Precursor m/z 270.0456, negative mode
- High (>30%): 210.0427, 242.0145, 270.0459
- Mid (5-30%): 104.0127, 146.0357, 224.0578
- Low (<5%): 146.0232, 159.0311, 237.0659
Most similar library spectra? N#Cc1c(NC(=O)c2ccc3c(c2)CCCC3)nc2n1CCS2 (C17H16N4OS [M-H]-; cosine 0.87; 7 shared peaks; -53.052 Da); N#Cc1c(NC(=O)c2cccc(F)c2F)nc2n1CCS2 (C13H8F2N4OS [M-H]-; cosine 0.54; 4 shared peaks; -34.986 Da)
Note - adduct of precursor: [M-H]-
Neutral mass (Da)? 271.0528
Formula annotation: C12H9N5OS
Main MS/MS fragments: 242.0145 C10H4N5OS-, 224.0578 C11H6N5O-, 210.0427 C10H4N5O-
What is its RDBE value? 11
Proposed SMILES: N#Cc1c(NC(=O)c2ccncc2)nc2n1CCS2
Q: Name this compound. N-{5-cyano-2H,3H-imidazo[2,1-b][1,3]thiazol-6-yl}pyridine-4-carboxamide
Instrument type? Bruker timsTOF Pro 2
CE: stepped 20/40/60 eV
Collision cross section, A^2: 163.4
